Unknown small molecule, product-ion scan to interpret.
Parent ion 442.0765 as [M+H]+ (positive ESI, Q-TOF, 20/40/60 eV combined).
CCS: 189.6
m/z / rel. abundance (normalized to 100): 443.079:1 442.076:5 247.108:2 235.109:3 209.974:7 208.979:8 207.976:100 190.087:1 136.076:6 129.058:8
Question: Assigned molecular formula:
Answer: C21H20BrN3O3
Question: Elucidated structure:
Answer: COc1ccc(N2CC(C(=O)NCc3cc4cc(Br)ccc4[nH]3)CC2=O)cc1
Question: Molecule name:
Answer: N-[(5-bromo-1H-indol-2-yl)methyl]-1-(4-methoxyphenyl)-5-oxopyrrolidine-3-carboxamide
